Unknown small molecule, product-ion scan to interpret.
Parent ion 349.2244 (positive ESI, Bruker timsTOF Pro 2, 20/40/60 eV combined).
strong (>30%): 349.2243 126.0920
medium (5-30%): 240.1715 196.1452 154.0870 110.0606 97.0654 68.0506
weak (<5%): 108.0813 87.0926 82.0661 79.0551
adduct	[M+H]+
formula	C18H28N4O3
smiles	Cc1noc(C)c1CN1CCN(C(=O)C23CCOCC2CNC3)CC1
name	1-[(3aS,7aS)-octahydropyrano[3,4-c]pyrrole-7a-carbonyl]-4-[(3,5-dimethyl-1,2-oxazol-4-yl)methyl]piperazine
